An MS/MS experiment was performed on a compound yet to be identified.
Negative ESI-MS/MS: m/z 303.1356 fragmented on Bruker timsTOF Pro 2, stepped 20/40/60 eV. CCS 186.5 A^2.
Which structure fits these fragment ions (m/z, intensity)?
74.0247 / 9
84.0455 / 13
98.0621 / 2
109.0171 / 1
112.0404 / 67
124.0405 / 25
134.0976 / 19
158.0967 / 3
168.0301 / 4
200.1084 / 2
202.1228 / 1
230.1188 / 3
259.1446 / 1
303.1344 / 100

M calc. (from [M-H]-): 303.1356 + 1.0073 = 304.1429 Da
Filtering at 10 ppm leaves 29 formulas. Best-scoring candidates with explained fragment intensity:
C16H20N2O4 +1.9 ppm, 95%
C13H21FN2O5 -1.9 ppm, 92%
C11H21ClN6O2 +4.7 ppm, 93%
C10H21N6O3P +5.3 ppm, 94%
C9H17FN8O3 +6.9 ppm, 93%
The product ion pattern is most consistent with C16H20N2O4 (mass error +1.9 ppm, RDBE 8).
Working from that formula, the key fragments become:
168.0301 C7H6NO4-, loss of C9H13N
134.0976 C9H12N-, loss of C7H7NO4
124.0405 C6H6NO2-, loss of C10H13NO2
112.0404 C5H6NO2-, loss of C11H13NO2
84.0455 C4H6NO-, loss of C12H13NO3
74.0247 C2H4NO2-, loss of C14H15NO2; glycinate
Candidate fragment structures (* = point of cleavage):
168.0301 *CC(CC(*)=O)C(=O)NCC(=O)O
134.0976 *N(*)c1c(C)cc(C)cc1C
112.0404 *C(=O)C1CC(=O)N(*)C1
84.0455 *C1CC(=O)N(*)C1
Candidate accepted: C1(=O)CC(C(=O)NCC(=O)O)CN1c1c(C)cc(C)cc1C, C16H20N2O4.
The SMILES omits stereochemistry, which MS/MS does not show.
